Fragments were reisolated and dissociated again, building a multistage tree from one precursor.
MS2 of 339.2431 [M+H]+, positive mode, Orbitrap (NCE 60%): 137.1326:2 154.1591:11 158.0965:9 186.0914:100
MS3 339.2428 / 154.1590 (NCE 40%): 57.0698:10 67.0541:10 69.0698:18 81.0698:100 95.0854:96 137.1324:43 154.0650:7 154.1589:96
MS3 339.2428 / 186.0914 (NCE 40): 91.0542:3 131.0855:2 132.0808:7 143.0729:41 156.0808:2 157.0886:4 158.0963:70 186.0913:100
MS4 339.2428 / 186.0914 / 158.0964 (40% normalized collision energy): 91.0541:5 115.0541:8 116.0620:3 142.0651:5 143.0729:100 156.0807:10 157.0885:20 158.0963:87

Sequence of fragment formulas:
C22H31N2O+, minus C12H11NO gives C10H20N+
C22H31N2O+, minus C10H19N gives C12H12NO+, minus CO gives C11H12N+
Identify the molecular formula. C22H30N2O
Class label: Quinolines and derivatives
Annotation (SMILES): Cc1[nH]c2c(C)cccc2c(=O)c1CN1CC2(C)CC1CC(C)(C)C2
